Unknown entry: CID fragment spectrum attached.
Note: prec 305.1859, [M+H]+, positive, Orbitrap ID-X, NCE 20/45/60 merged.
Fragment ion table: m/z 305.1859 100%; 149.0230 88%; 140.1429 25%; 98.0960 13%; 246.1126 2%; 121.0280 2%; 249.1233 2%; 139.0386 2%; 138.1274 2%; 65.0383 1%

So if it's [M+H]+, the molecule itself is 305.1859 - 1.0073 = 304.1786 Da.
Candidates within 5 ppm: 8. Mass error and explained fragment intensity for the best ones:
C17H24N2O3 -0.2 ppm, 100%
C15H26F2N2S +0.5 ppm, 97%
C10H24N8OS -2.5 ppm, 33%
C14H25FN2O4 -4.0 ppm, 32%
m/z 121.0280: C7H5O2+ (C17H24N2O3); unassigned (C15H26F2N2S).
Note: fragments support C17H24N2O3 best. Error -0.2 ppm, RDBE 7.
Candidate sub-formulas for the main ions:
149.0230 C8H5O3+, loss of C9H20N2
140.1429 C9H18N+, loss of C8H7NO3
98.0960 C6H12N+, loss of C11H13NO3
The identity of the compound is CC(C)N1CCC(CNC(=O)c2ccc3c(c2)OCO3)CC1, formula C17H24N2O3.
